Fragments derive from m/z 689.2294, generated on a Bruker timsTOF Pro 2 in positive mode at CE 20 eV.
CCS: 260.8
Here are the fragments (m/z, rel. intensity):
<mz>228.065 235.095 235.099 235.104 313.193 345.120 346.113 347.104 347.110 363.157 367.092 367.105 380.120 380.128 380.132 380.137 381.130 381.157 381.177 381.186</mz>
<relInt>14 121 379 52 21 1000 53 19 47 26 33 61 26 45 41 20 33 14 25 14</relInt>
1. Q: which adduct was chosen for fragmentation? [2M+H]+
2. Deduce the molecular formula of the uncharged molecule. C17H17FN4OS
3. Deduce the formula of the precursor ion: C34H35F2N8O2S2+
4. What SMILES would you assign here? Cc1nc(C(=O)N(C)C(C)c2cccs2)nn1-c1ccc(F)cc1
